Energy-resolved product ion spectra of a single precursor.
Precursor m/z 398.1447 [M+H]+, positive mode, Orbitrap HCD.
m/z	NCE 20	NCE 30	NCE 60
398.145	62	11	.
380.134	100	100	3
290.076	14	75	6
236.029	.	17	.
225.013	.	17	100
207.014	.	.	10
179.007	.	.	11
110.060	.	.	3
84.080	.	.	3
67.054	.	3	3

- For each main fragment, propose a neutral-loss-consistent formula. 380.134 C20H19FN5S+; 290.076 C14H13FN3OS+; 236.029 C10H7FN3OS+; 179.007 C8H4FN2S+
- Neutral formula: C20H20FN5OS
- Which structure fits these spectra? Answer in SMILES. Cc1cccc(NCC2CCCN2C(=O)c2csc(-c3ncccc3F)n2)n1
